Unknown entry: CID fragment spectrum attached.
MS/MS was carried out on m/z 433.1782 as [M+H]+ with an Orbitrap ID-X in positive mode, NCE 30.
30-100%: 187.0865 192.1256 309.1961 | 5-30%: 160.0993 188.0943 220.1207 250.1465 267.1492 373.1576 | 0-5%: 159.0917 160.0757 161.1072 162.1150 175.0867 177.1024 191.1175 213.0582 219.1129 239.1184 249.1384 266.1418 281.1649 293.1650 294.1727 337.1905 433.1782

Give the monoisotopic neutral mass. 432.1719
Top-ranked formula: C22H28N2O5S
Substructure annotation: amide, methoxy, aniline nitrogen, sulfonamide, benzene ring
In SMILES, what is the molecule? CCCOc1ccc(S(=O)(=O)Nc2ccc3c(c2)N(C(=O)COC)CCC3)cc1C
